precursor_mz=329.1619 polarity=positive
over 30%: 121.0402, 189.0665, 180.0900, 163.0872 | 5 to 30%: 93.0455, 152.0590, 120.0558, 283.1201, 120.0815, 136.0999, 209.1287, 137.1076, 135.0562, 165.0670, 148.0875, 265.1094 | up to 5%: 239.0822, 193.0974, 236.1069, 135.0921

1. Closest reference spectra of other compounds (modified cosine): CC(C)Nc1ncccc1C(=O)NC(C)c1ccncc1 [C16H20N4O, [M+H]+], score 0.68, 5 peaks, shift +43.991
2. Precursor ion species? [M+H]+
3. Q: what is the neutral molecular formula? C17H20N4O3
4. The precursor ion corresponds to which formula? C17H21N4O3+
5. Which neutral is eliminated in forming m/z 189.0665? C7H12N2O
6. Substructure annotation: ester, amide, aniline nitrogen, benzene ring, pyrimidine
7. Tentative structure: CCNc1ccc(C(=O)OCC)cc1NC(=O)Cc1cncnc1
8. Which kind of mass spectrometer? Bruker timsTOF Pro 2
9. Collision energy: 40 eV
10. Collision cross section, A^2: 184.5
